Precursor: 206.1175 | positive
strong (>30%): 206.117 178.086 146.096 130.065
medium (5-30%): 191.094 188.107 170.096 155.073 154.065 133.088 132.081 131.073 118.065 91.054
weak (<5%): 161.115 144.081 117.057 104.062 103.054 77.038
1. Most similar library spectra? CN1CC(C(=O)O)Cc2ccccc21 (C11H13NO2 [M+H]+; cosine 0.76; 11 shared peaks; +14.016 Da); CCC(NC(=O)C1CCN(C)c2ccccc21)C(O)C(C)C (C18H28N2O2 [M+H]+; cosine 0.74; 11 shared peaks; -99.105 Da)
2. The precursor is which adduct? [M+H]+
3. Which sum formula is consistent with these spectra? C12H15NO2
4. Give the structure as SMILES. CN1CCCc2cc(CC(=O)O)ccc21
5. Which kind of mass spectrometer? Orbitrap ID-X, MSn scans merged into one pseudo-MS2
6. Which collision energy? NCE 20/30/40/45/60 merged
